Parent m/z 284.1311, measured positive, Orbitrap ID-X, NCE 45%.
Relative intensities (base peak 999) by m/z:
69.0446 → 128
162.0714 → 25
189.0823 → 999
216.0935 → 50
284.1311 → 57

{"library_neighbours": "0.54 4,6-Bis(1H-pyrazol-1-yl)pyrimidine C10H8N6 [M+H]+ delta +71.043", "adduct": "[M+H]+", "formula": "C15H14FN5", "precursor_ion": "C15H15FN5+", "smiles": "CCc1cc(Nc2cc(-n3ccnc3)ncn2)ccc1F"}
